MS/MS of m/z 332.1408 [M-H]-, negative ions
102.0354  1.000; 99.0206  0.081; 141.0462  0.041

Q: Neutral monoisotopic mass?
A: 333.1477
Q: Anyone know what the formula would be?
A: C20H19N3O2
Q: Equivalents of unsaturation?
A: 13
Q: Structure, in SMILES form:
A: CC1(NC(=O)CNC(=O)c2ccc(C#N)cc2)Cc2ccccc2C1
Q: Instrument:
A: Bruker timsTOF Pro 2
Q: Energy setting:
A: 60 eV
Q: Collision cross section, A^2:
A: 185.8
